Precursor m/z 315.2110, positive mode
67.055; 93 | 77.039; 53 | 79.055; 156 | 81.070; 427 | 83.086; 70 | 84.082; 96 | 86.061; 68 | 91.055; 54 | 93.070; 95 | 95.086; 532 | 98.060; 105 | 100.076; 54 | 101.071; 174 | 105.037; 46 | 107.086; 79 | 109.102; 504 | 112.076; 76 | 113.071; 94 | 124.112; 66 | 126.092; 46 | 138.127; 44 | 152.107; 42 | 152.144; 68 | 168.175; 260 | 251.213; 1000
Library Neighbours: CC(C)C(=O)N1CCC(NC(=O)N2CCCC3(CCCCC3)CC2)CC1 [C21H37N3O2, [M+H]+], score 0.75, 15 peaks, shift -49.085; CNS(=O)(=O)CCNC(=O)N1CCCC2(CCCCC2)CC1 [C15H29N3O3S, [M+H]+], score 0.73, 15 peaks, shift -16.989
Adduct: [M+H]+
Candidate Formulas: C21H27FO (-2.8 ppm), C16H30N2O2S (+2.9 ppm), C8H27ClN10O (-6.6 ppm); 16 CHNOPSFCl formulas within 10 ppm
Formula: C16H30N2O2S
Fragments: 251.213 C15H27N2O+; 168.175 C11H22N+; 109.102 C8H13+; 95.086 C7H11+; 81.070 C6H9+
Smiles: CC(CS(C)=O)NC(=O)N1CCCC2(CCCCC2)CC1
Instrument: Bruker timsTOF Pro 2
Collision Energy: 60 eV
Ccs: 176.8
